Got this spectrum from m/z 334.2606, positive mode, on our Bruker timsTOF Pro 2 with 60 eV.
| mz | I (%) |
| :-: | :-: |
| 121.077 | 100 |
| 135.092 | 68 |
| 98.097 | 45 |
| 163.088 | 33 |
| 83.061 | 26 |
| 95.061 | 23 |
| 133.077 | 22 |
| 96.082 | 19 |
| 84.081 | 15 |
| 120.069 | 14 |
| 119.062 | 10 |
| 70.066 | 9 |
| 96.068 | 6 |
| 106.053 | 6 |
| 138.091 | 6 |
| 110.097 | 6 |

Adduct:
[M+H]+
What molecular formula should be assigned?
C18H31N5O
Any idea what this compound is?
(5R,6S)-1-ethyl-6-(1-methyl-1H-imidazol-2-yl)-5-{[(1-methylpiperidin-4-yl)amino]methyl}piperidin-2-one
Assigned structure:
C1CC(NCC2CCC(=O)N(CC)C2c2nccn2C)CCN1C
